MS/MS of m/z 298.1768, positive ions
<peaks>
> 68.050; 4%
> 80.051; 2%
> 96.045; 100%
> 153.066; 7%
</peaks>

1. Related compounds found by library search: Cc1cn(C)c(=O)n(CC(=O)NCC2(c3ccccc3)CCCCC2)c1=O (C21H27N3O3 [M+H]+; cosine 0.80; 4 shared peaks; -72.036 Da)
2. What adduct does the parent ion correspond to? [M+H]+
3. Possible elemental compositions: C11H24FN3O5 (-1.6 ppm), C14H23N3O4 (+2.2 ppm), C15H24FN3S (+6.8 ppm), C14H24ClN5 (-8.4 ppm), C13H26F2NO2P (+8.8 ppm); 19 CHNOPSFCl formulas within 10 ppm
4. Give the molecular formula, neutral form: C14H23N3O4
5. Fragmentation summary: 153.066 C7H9N2O2+, 96.045 C5H6NO+, 68.050 C4H6N+
6. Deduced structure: COCC1CC(OC)CN1Cc1cn(C)c(=O)n(C)c1=O
7. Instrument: Bruker timsTOF Pro 2
8. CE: 60 eV
9. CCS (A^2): 167.1
